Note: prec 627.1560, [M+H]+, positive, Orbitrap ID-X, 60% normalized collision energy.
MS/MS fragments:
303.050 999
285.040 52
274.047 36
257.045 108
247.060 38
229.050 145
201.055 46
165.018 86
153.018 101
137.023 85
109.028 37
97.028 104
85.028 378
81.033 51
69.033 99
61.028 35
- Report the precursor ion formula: C27H31O17+
- Fragmentation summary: 303.050 C15H11O7+; 257.045 C14H9O5+; 85.028 C4H5O2+
- The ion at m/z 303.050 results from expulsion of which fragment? C12H20O10
- Molecular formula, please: C27H30O17
- rdbe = 13
- State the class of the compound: Flavonoids / Flavonoid glycosides
- Assign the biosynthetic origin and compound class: Shikimates and Phenylpropanoids / Flavonoids / Flavonols
- Putative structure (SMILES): O=c1c(OC2OC(CO)C(OC3OC(CO)C(O)C(O)C3O)C(O)C2O)c(-c2ccc(O)c(O)c2)oc2cc(O)cc(O)c12
